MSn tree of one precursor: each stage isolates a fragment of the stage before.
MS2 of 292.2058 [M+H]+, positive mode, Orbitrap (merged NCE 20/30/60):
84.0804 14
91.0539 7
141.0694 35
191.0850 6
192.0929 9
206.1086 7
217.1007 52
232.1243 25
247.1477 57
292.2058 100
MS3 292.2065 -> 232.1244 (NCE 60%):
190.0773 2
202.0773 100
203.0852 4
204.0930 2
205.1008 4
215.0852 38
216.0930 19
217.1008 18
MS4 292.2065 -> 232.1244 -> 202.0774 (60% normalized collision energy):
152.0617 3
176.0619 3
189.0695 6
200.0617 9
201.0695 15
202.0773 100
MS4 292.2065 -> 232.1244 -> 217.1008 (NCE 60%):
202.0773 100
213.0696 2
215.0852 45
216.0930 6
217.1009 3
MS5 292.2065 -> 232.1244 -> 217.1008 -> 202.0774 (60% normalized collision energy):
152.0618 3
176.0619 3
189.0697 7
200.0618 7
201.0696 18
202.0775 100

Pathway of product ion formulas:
C21H26N+ -(C3H10N)-> C18H16+ -(C2H6)-> C16H10+
C21H26N+ -(C3H10N)-> C18H16+ -(CH3)-> C17H13+ -(CH3)-> C16H10+
1. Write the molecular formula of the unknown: C21H25N
2. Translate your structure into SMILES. CN(C)CCC=C1c2ccccc2C(C)(C)c2ccccc21
3. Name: Melitracen
